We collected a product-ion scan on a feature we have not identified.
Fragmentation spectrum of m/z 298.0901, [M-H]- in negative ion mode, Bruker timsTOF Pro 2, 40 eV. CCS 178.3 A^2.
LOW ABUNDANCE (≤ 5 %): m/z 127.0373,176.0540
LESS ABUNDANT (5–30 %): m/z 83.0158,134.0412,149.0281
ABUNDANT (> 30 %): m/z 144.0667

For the [M-H]- case the neutral comes to 298.0901 + 1.0073 = 299.0974 Da.
Accurate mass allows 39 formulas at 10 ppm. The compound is C14H15F2NO4 (+1.5 ppm, 7 rings plus double bonds).
Working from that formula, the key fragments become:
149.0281 C8H4FNO-, loss of C6H10FO3
144.0667 C6H10NO3-, loss of C8H4F2O
134.0412 C8H5FN-, loss of C6H9FO4
127.0373 C7H5F2-, loss of C7H9NO4
These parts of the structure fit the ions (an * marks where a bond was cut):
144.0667 *N1CCOCC1CC(=O)O
127.0373 *Cc1c(F)cccc1F
Everything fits O=C(O)CC1COCCN1C(=O)Cc1c(F)cccc1F, a C14H15F2NO4 molecule.
